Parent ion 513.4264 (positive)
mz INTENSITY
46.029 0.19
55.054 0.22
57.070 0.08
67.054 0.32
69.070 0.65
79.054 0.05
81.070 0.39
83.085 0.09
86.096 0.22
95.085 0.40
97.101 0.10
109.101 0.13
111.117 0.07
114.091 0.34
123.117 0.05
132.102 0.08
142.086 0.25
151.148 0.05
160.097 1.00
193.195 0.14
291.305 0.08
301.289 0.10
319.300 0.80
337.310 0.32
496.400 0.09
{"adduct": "[M+NH4]+", "neutral_mass": "495.3924", "formula": "C29H53NO5", "class": "Amino acids, peptides, and analogues", "groups": "ester, lactone, long alkyl chain", "name": "orlistat", "smiles": "C(CCCCCCCCCCC)(CC1OC(=O)C1CCCCCC)OC(=O)C(CC(C)C)NC=O", "instrument": "Orbitrap ID-X", "collision_energy": "merged NCE 15/20/60"}
